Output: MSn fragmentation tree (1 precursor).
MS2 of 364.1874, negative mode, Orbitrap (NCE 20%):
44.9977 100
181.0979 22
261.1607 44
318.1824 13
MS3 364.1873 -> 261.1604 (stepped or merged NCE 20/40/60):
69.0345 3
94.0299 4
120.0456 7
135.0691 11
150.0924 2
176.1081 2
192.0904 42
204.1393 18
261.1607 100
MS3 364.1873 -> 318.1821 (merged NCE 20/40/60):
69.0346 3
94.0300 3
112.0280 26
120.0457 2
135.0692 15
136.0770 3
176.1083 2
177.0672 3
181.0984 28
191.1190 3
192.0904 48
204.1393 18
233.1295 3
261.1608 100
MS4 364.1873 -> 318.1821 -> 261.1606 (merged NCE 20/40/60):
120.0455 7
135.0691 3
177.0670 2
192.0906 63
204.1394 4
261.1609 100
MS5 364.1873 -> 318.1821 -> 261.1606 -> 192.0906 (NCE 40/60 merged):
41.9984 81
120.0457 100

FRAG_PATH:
C18H26N3O5- -(C3H5NO3)-> C15H21N2O2-
C18H26N3O5- -(CH2O2)-> C17H24N3O3- -(C2H3NO)-> C15H21N2O2- -(C5H9)-> C10H12N2O2-
1. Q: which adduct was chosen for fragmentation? [M+HCOO]-
2. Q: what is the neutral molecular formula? C17H25N3O3
3. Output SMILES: CCc1cc(C(=O)N(CC(=O)NC)CC2CCC2)cn(C)c1=O
